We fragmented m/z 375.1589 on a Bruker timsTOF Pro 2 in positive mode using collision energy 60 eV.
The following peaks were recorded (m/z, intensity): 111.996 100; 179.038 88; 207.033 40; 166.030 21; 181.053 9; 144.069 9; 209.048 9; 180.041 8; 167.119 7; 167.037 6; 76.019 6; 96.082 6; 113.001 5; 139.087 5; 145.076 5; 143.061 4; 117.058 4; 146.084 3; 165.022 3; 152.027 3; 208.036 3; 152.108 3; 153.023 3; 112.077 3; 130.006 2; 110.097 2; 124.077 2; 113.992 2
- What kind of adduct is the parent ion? [M+H]+
- Which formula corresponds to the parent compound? C19H23ClN4O2
- In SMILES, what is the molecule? CCc1nc2ccc(Cl)cn2c1C(=O)N1CCC2(CCN(C)C2=O)CC1
